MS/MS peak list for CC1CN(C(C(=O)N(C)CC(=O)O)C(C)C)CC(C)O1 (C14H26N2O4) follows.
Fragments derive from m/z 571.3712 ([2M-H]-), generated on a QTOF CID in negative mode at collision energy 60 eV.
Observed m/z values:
85.066 3
88.040 42
114.092 9
126.092 20
127.124 12
128.107 4
155.119 22
196.134 4
197.166 12
241.192 100
285.182 64
